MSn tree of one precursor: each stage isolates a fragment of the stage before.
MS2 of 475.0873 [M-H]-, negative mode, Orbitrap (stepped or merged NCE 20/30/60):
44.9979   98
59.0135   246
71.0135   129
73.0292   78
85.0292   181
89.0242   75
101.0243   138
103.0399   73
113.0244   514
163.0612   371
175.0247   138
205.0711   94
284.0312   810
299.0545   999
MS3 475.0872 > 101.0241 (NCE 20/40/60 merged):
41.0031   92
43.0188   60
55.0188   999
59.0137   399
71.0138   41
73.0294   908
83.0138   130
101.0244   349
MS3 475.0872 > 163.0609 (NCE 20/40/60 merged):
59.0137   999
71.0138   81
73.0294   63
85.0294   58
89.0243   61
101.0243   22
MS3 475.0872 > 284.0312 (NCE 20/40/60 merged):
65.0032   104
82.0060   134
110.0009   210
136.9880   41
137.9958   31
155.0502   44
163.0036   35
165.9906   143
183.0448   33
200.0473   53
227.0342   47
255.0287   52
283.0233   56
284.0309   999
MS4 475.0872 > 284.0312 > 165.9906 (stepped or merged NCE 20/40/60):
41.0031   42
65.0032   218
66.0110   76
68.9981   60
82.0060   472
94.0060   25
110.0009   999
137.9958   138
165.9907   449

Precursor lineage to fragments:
C22H19O12- -(C18H14O9)-> C4H5O3-
C22H19O12- -(C16H8O7)-> C6H11O5-
C22H19O12- -(C7H11O6)-> C15H8O6-
Molecular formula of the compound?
C22H20O12
SMILES:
c1(-c2cc(=O)c3c(O)c(OC)c(OC4OC(C(=O)O)C(O)C(O)C4O)cc3o2)ccc(O)cc1
Identify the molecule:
6-O-Methylscutellarin
